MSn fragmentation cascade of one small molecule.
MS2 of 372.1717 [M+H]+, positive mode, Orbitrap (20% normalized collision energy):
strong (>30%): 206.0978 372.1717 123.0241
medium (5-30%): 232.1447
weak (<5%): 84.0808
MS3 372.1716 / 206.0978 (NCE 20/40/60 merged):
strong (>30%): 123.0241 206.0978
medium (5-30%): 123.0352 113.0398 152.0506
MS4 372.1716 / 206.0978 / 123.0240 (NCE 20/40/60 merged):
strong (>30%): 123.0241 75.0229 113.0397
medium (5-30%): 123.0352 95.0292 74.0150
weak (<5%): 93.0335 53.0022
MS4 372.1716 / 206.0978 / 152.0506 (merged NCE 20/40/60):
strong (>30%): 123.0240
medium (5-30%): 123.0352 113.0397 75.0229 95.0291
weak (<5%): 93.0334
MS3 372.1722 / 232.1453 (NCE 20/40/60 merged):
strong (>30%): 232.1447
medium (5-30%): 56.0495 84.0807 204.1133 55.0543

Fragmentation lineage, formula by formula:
C20H23FN3O3+, minus C8H10N2O2 gives C12H13FNO+, minus C5H9N gives C7H4FO+
C20H23FN3O3+, minus C8H10N2O2 gives C12H13FNO+, minus C4H6 gives C8H7FNO+
{"formula": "C20H22FN3O3", "smiles": "C1CCc2c(noc2C(=O)NC2CCN(C(=O)c3ccccc3F)CC2)C1"}
